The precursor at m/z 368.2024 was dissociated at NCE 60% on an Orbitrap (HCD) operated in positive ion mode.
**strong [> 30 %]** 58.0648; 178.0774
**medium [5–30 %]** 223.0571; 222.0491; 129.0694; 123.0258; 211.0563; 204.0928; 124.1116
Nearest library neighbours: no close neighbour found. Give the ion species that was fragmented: [M+H]+. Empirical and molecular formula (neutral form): C23H29NOS. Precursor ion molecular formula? C23H30NOS+. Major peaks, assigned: 223.0571 C15H11S+, 178.0774 C14H10+, 58.0648 C3H8N+. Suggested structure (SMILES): CN(C)CC1CCCCC1C1(O)c2ccccc2CSc2ccccc21.
